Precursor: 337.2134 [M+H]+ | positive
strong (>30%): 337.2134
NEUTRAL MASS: 336.2062
CANDIDATE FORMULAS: C11H25F5N6 (+0.1 ppm), C19H24N6 (-0.4 ppm), C11H28N8O2S (+1.6 ppm), C18H34ClFS (+2.2 ppm); 13 CHNOPSFCl formulas within 5 ppm
FORMULA: C19H24N6
INSTRUMENT: Orbitrap ID-X
COLLISION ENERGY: NCE 20
